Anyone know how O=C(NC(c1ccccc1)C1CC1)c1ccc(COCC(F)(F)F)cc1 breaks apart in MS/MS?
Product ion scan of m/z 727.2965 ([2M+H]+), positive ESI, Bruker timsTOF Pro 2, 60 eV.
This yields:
131.086:100 217.047:15 91.054:8 129.068:2
CCS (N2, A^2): 261.7
